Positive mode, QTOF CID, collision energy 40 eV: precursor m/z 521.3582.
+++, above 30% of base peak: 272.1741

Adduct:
[2M+Na]+
Which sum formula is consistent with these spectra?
C14H23N3O
What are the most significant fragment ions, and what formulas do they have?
272.1741 C14H23N3NaO+
